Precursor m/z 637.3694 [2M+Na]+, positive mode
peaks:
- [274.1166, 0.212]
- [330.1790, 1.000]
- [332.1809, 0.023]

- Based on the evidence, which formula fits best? C16H25N3O3
- Count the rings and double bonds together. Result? 6
- Resolved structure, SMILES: COC(=O)C(C)(C)NC(=O)c1cc(C2CC2)n(C(C)(C)C)n1
- Instrument: Bruker timsTOF Pro 2
- Collision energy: 60 eV
- CCS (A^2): 266.1
